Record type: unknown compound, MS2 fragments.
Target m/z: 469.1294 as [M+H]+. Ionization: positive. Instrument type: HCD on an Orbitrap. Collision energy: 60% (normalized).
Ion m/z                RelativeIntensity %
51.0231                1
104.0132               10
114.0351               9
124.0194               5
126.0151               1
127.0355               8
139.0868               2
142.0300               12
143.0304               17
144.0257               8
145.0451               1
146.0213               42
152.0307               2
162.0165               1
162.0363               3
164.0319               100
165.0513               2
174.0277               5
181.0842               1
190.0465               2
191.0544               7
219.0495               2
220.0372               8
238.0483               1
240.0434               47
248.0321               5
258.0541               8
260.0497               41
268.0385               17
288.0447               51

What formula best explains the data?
C21H17F5N4O3
Functional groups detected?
aniline nitrogen, benzene ring, pyridine, pyrimidine, trifluoromethyl, aryl fluoride
Putative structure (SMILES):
CN1CCCn2c1cc(OCc1cc(F)c(Oc3ccc(C(F)(F)F)nc3)c(F)c1)nc2=O
Which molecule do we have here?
Lp-PLA2-IN-1
